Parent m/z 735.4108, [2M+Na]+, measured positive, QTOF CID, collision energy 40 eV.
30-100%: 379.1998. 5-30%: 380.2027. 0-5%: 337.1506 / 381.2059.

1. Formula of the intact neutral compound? C21H28N2O3
